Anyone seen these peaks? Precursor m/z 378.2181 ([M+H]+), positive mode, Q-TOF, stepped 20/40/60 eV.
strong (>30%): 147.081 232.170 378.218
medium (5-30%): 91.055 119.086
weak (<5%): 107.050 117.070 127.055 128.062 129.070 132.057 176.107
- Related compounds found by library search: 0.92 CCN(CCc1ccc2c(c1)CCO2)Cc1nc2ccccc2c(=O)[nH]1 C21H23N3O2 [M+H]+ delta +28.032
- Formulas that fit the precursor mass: C16H32F4NO2P (+0.4 ppm), C16H27N9S (-0.5 ppm), C23H27N3O2 (+1.3 ppm), C16H32N3O5P (+7.6 ppm), C14H30F3N3O5 (-7.8 ppm); 44 CHNOPSFCl formulas within 10 ppm
- Which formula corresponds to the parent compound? C23H27N3O2
- Assign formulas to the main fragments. 232.170 C15H22NO+, 147.081 C10H11O+, 91.055 C7H7+
- Any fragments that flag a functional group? 107.050 = hydroxybenzyl; 91.055 = benzyl/tropylium
- Rings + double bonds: 12
- Which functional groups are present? tertiary amine, benzene ring, pyrimidine
- Output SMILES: CCC(C)N(CCc1ccc2c(c1)CCO2)Cc1nc2ccccc2c(=O)[nH]1
- Substance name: 2-{[(butan-2-yl)[2-(2,3-dihydro-1-benzofuran-5-yl)ethyl]amino]methyl}-3,4-dihydroquinazolin-4-one
